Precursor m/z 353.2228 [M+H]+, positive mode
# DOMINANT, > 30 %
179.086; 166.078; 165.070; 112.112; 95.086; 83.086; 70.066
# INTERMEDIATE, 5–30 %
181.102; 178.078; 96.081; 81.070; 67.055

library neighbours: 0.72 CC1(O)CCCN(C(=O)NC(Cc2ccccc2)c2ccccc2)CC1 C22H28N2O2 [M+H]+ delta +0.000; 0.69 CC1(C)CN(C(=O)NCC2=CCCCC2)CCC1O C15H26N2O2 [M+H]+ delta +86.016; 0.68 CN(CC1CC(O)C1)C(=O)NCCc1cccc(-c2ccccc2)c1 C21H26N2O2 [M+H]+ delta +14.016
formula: C22H28N2O2
fragments: 166.078 C13H10+, 165.070 C13H9+, 112.112 C7H14N+, 83.086 C6H11+, 70.066 C4H8N+
smiles: CC1(O)CCCN(C(=O)NCCc2cccc(-c3ccccc3)c2)CC1
instrument: Bruker timsTOF Pro 2
collision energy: 60 eV
ccs: 179.3
